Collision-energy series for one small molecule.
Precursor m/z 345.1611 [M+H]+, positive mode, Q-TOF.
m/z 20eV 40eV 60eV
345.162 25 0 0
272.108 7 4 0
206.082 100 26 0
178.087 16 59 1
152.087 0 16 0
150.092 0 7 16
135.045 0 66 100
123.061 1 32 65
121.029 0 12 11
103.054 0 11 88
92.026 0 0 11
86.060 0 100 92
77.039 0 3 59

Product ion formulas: 206.082 C11H12NO3+, 178.087 C10H12NO2+, 123.061 C8H8F+, 121.029 C7H5O2+, 103.054 C8H7+, 92.026 C6H4O+, 86.060 C4H8NO+, 77.039 C6H5+
From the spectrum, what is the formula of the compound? C19H21FN2O3
What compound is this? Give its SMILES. CN(C)C(=O)COc1ccccc1C(=O)NCCc1cccc(F)c1
